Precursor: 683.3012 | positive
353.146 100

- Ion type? [2M+Na]+
- Monoisotopic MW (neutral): 330.1555
- Neutral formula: C16H21F3N2O2
- What's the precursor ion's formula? C32H42F6N4NaO4+
- Instrument: Bruker timsTOF Pro 2
- Energy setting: 40 eV
- Collision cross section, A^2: 249.1
